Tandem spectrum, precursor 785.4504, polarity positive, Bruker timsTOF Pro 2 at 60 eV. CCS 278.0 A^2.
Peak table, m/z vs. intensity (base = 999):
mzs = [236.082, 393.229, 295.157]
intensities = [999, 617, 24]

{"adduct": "[2M+H]+", "fragments": "393.229 C23H29N4O2+, 236.082 C14H10N3O+", "formula": "C23H28N4O2", "groups": "amide; benzene ring; pyridine; pyrazole", "smiles": "CCCN(CC1CCCCO1)C(=O)c1cnc2c(cnn2Cc2ccccc2)c1"}
